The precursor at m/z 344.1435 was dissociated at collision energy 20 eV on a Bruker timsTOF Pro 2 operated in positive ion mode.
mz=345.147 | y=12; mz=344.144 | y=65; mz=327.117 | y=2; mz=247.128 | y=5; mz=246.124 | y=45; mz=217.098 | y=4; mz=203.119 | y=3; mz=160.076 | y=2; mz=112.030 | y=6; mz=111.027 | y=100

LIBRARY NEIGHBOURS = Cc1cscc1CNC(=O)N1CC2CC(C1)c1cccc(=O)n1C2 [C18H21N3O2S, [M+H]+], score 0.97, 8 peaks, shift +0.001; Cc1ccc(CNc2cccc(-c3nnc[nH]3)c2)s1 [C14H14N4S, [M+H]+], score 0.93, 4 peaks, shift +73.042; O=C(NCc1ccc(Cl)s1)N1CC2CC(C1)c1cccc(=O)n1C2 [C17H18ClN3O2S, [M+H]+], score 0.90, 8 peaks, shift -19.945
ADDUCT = [M+H]+
FORMULA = C18H21N3O2S
GROUPS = urea, pyridine, piperidine, thiophene
SMILES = c1cc2n(c(=O)c1)CC1CC2CN(C(=O)NCc2cc(C)cs2)C1
